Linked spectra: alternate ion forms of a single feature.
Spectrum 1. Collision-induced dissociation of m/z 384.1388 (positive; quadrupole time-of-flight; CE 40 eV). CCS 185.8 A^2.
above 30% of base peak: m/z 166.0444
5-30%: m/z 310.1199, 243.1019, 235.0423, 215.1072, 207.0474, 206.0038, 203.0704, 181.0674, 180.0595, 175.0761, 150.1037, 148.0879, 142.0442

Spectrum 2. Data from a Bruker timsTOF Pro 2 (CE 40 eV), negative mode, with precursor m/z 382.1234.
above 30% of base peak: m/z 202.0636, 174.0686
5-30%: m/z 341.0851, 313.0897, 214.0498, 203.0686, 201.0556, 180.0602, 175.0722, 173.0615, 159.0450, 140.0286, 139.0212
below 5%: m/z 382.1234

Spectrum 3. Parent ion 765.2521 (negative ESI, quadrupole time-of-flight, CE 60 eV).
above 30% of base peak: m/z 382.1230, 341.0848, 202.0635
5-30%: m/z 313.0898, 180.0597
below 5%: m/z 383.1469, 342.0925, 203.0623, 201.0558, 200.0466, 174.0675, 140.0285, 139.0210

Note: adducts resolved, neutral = 383.1315 from 384.1388 as [M+H]+; 383.1307 from 382.1234 as [M-H]-; 383.1297 from 765.2521 as [2M-H]-.
- Give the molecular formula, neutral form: C20H21N3O3S
- Main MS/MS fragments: from the [M-H]- precursor, 341.0851 C17H15N3O3S-; 201.0556 C12H9O3-; 180.0602 C8H10N3S-; 159.0450 C10H7O2-; 140.0286 C5H6N3S-
- Elucidated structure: n1(CC=C)c(SCc2cc(=O)oc3cc(O)c(CC)cc23)nnc1C1CC1
